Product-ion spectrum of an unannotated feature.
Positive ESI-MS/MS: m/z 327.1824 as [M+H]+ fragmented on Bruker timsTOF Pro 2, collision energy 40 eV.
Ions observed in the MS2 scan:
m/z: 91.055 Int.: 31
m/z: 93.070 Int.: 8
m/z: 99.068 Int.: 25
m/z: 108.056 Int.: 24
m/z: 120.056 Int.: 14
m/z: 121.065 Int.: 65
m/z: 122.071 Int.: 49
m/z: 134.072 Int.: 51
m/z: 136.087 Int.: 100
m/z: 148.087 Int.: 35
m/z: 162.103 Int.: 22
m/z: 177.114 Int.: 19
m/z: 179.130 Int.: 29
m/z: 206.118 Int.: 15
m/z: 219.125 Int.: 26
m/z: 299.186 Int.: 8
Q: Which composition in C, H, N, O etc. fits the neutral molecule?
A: C18H22N4O2
Q: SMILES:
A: Cc1cccc(OCC(=O)N2CCCN(c3cccnn3)CC2)c1
